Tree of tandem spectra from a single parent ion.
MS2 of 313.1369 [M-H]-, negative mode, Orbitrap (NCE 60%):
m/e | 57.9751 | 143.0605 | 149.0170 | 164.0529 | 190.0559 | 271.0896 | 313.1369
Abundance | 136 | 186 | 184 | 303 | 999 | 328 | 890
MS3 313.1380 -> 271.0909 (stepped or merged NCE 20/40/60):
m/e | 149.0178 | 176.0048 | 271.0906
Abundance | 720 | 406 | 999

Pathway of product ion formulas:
C18H21N2OS- -(C3H6)-> C15H15N2OS-
{"formula": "C18H22N2OS", "smiles": "CC1CCc2c(sc(NC(=O)C3CC4CCC3C4)c2C#N)C1", "name": "N-(3-cyano-6-methyl-4,5,6,7-tetrahydro-1-benzothiophen-2-yl)bicyclo[2.2.1]heptane-2-carboxamide"}
